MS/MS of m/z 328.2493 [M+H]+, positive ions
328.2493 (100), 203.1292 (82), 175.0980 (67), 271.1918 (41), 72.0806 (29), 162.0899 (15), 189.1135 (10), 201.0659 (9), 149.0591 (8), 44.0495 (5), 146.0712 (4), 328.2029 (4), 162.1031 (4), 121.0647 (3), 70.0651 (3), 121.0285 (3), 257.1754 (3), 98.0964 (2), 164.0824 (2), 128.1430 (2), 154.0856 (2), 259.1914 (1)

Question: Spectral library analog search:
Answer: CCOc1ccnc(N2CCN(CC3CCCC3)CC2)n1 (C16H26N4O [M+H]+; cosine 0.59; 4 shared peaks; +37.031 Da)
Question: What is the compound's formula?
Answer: C19H29N5
Question: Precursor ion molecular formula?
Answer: C19H30N5+
Question: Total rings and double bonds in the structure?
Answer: 8
Question: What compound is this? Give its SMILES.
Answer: Cc1c(C)n(C2CCCC2)c2ncnc(N3CCCN(C)CC3)c12
Question: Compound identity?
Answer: 1-{7-cyclopentyl-5,6-dimethyl-7H-pyrrolo[2,3-d]pyrimidin-4-yl}-4-methyl-1,4-diazepane
Question: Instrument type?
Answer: Orbitrap ID-X
Question: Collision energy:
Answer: stepped or merged NCE 20/45/60
